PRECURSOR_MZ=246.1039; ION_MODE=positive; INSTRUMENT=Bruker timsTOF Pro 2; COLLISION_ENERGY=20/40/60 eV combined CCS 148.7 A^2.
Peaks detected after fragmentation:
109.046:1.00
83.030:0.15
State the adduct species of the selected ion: [M+H]+
Annotated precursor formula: C13H13FN3O+
Which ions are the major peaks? 109.046 C7H6F+
Precursor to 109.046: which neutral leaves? C6H7N3O
Do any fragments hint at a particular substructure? 109.046 = fluorobenzyl
Predicted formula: C13H12FN3O
Top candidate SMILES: CN(Cc1ccccc1F)C(=O)c1cnccn1
Name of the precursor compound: N-[(2-fluorophenyl)methyl]-N-methylpyrazine-2-carboxamide
